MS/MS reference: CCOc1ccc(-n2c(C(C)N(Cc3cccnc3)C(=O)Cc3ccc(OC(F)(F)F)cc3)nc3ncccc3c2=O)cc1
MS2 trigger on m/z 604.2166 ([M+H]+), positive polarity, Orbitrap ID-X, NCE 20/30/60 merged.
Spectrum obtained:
92.050 157 C6H6N+
94.065 81 C6H8N+
121.040 58
135.092 523 C8H11N2+
239.070 52
240.078 176
268.108 999 C15H14N3O2+
402.193 77 C23H24N5O2+
